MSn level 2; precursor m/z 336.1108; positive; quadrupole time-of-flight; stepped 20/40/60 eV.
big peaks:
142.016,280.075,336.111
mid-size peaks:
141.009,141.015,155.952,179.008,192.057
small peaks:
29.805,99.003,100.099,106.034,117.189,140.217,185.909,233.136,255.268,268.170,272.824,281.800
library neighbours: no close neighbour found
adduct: [M+H]+
neutral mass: 335.1037
candidate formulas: C16H18ClN3O3 (-0.4 ppm), C13H19ClFN3O4 (-3.8 ppm), C9H15ClFN9O2 (+4.2 ppm); 71 CHNOPSFCl formulas within 10 ppm
formula: C16H18ClN3O3
rdbe: 9
smiles: Cc1noc(C2CCN(Cc3ccc(C(=O)O)c(Cl)c3)CC2)n1
